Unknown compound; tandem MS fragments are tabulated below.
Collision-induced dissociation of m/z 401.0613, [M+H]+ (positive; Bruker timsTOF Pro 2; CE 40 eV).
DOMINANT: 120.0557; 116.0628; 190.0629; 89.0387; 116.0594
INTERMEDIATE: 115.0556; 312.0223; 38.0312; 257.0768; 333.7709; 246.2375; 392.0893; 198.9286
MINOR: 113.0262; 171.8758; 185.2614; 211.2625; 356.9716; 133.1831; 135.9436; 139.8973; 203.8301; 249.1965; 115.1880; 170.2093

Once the [M+H]+ adduct is accounted for, M = 401.0613 - 1.0073 = 400.0540 Da.
The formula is C18H17BrN4O2 (+1.3 ppm, RDBE 12).
Which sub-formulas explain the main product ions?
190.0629 C9H8N3O2+, loss of C9H10BrN
120.0557 C6H6N3+, loss of C12H12BrNO2
116.0628 C9H8+, loss of C9H10BrN4O2
115.0556 C9H7+, loss of C9H11BrN4O2
89.0387 C7H5+, loss of C11H13BrN4O2
Q: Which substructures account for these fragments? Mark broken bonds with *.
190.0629 *C(=O)c1nc(-c2cnn(C)c2)oc1C
116.0628 *c1cccc2c1CCC2*
115.0556 *c1cccc2c1CCC2*
Candidate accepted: n1(C)cc(-c2nc(C(=O)NC3CCc4c(Br)cccc43)c(C)o2)cn1, C18H17BrN4O2.
